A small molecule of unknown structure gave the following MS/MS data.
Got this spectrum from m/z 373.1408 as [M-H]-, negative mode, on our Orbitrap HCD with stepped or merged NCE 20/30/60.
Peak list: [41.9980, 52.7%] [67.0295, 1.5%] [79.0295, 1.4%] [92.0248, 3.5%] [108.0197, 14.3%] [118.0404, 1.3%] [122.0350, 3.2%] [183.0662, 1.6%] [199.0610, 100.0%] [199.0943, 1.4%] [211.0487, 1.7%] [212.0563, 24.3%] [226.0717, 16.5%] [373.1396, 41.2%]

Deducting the [M-H]- adduct from the precursor gives 373.1408 + 1.0073 = 374.1481 Da.
Even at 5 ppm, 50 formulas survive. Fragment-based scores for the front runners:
C20H26N2OS2 -1.5 ppm, 89%
C16H23FN2O7 -2.3 ppm, 89%
C20H18N6O2 -2.8 ppm, 99%
C11H20FN10O2P -3.1 ppm, 82%
Checked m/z 92.0248 again - fits C4H2N3- under C20H18N6O2, nothing fits under C20H26N2OS2.
The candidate C20H18N6O2 wins on explained fragment intensity; error -2.8 ppm, RDBE 15.
Fragment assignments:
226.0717 C11H8N5O-, loss of C9H9NO
212.0563 C10H6N5O-, loss of C10H11NO
122.0350 C5H4N3O-, loss of C15H13N3O
92.0248 C4H2N3-, loss of C16H15N3O2
41.9980 CNO-, loss of C19H17N5O; cyanate
These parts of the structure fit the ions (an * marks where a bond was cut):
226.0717 *Cn1cnc(-c2noc(-c3ccncc3)n2)c1
212.0563 *n1cnc(-c2noc(-c3ccncc3)n2)c1
122.0350 *NC(=O)Cn1cnc(*)c1
Likely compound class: Benzene and substituted derivatives / Anilides
ID: Cc1ccc(C)c(NC(=O)Cn2cnc(-c3noc(-c4ccncc4)n3)c2)c1  FORMULA: C20H18N6O2
